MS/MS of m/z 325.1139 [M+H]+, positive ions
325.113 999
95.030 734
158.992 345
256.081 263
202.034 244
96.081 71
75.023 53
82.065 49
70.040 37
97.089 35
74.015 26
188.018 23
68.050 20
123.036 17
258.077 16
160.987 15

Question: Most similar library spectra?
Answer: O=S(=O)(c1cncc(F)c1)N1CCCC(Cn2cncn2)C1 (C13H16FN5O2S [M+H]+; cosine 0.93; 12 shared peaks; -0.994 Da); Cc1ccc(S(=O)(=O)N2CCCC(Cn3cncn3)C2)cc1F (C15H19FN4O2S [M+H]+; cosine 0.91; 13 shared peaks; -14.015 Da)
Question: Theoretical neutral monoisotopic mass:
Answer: 324.1056
Question: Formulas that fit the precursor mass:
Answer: C14H17FN4O2S (+3.1 ppm), C12H19F2N2O4P (+4.9 ppm), C16H15F3N2O2 (-6.0 ppm), C17H16N4OS (+6.6 ppm), C13H25ClN2OS2 (-9.4 ppm); 63 CHNOPSFCl formulas within 10 ppm
Question: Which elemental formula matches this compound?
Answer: C14H17FN4O2S
Question: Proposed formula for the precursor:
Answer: C14H18FN4O2S+
Question: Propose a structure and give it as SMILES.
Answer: O=S(=O)(c1cccc(F)c1)N1CCCC(Cn2cncn2)C1
Question: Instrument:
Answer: Bruker timsTOF Pro 2
Question: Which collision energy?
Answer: 20/40/60 eV combined
Question: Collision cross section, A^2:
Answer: 170.6
